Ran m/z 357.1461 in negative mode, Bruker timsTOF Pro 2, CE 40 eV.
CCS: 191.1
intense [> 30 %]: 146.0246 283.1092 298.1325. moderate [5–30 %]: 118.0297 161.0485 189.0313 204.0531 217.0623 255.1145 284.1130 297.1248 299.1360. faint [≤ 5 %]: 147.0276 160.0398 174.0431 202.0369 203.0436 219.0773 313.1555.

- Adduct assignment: [M-H]-
- Ion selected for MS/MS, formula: C19H21N2O5-
- Formula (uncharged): C19H22N2O5
- Proposed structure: COc1cc2cc(C(=O)N3CCC4(C(=O)O)CCCC34)[nH]c2cc1OC
